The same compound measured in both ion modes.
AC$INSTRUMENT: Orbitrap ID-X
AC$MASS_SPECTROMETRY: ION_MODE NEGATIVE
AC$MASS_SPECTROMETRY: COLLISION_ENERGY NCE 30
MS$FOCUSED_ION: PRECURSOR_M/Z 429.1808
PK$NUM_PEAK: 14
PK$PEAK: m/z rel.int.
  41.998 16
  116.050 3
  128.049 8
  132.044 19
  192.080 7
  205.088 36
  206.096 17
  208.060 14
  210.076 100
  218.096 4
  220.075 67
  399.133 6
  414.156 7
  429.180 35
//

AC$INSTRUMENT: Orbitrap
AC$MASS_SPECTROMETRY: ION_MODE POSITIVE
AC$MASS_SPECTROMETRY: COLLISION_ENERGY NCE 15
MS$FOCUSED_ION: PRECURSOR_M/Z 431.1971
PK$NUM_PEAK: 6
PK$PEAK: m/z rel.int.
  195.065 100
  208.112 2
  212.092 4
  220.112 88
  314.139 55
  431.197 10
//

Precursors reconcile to 430.1881 from 429.1808 as [M-H]-, 430.1898 from 431.1971 as [M+H]+.
{"formula": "C26H26N2O4", "fragments": "from the [M+H]+ precursor, 314.139 C18H20NO4+, 220.112 C16H14N+, 212.092 C10H14NO4+, 195.065 C10H11O4+", "smiles": "COc1cc(C(=O)NCC(c2ccccc2)c2c[nH]c3ccccc23)cc(OC)c1OC"}
